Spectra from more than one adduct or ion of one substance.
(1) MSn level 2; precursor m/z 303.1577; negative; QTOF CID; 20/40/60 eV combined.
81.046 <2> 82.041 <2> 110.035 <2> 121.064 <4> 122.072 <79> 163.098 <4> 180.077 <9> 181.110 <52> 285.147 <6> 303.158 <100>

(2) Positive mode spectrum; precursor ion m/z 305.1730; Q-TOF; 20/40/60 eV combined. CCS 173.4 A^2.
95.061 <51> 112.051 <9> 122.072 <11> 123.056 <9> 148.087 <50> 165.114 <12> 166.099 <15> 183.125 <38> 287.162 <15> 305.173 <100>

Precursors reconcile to 304.1650 from 303.1577 as [M-H]-; 304.1657 from 305.1730 as [M+H]+.
formula	C14H20N6O2
fragments	from the [M+H]+ precursor, 287.162 C14H19N6O+, 183.125 C8H15N4O+, 166.099 C8H12N3O+, 148.087 C8H10N3+, 95.061 C5H7N2+
smiles	Cc1n[nH]c(C2CCC(CNC(=O)Cn3nccc3C)O2)n1
